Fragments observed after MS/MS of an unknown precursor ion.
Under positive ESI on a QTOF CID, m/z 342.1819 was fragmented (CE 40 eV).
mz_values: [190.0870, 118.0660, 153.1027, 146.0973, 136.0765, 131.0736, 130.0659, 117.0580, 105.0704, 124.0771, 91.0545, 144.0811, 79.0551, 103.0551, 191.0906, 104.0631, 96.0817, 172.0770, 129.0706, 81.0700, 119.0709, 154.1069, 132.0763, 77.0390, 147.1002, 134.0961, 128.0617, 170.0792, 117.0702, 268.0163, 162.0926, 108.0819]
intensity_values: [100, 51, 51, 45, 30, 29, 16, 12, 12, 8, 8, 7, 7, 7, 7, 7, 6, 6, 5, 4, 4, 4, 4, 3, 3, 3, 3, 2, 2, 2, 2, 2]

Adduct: [M+H]+
Formula: C19H23N3O3
Groups: secondary amine; carbamate; benzene ring
Smiles: CC(NCc1noc2c1CCCC2)c1cccc(N2CCOC2=O)c1
